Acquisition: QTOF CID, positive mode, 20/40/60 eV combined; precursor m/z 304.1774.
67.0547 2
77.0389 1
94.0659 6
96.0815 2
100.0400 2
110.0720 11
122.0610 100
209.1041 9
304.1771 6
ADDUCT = [M+H]+
CANDIDATE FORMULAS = C12H22FN5O3 (-1.8 ppm), C15H21N5O2 (+2.0 ppm), C15H29NOS2 (+3.5 ppm); 14 CHNOPSFCl formulas within 10 ppm
FORMULA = C15H21N5O2
FRAGMENTS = 209.1041 C9H13N4O2+; 122.0610 C7H8NO+; 110.0720 C5H8N3+; 94.0659 C6H8N+
SMILES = COC1CC(c2nc(C)n[nH]2)N(C(=O)c2ccc(C)n2C)C1
